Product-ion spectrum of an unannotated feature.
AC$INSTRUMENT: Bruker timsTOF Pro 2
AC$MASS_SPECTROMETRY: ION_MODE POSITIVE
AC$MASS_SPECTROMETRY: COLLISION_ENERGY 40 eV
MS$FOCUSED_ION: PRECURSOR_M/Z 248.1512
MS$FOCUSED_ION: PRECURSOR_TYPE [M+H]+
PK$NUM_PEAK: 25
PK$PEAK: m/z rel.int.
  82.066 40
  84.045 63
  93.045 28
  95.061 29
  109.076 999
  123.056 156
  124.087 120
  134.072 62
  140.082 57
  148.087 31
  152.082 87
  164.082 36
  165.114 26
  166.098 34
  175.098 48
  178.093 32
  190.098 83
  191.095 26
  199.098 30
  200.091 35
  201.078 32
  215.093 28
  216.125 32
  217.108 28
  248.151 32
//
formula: C12H17N5O
smiles: c1(C)cc(OC)nc(Nc2c(C)nn(C)c2C)n1
